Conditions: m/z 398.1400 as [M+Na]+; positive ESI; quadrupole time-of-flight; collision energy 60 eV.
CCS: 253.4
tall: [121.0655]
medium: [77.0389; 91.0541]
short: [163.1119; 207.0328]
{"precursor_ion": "C20H25NNaO4S+", "diagnostic_ions": "91.0541 = benzyl/tropylium, 77.0389 = phenyl", "formula": "C20H25NO4S", "rdbe": "9", "smiles": "CCCOc1ccc(CNC(=O)c2ccccc2S(=O)(=O)CC)c(C)c1"}
